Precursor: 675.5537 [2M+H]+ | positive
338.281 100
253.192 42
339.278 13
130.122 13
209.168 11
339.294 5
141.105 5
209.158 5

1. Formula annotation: C19H35N3O2
2. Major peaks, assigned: 338.281 C19H36N3O2+; 253.192 C14H25N2O2+; 130.122 C7H16NO+
3. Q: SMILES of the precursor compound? O=C(NC1CCC(N2CCCCC2)CC1)NC1CCCCC1CO
4. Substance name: 3-[2-(hydroxymethyl)cyclohexyl]-1-[4-(piperidin-1-yl)cyclohexyl]urea
5. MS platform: Bruker timsTOF Pro 2
6. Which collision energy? 40 eV
7. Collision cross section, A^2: 281.6
